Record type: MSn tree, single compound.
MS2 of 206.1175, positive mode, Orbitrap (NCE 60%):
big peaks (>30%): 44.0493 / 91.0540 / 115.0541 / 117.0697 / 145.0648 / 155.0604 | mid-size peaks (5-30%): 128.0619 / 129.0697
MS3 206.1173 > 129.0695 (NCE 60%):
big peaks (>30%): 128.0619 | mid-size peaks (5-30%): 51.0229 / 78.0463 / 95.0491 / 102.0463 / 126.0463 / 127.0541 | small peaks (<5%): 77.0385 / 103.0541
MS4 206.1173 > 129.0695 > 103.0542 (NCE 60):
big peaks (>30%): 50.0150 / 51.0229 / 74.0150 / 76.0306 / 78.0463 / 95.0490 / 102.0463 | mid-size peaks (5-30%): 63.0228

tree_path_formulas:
C12H16NO2+ -(C2H7NO2)-> C10H9+ -(C2H2)-> C8H7+
The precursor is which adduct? [M+H]+
Formula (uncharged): C12H15NO2
Output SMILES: O=C(O)C1CN(C)CC1c1ccccc1
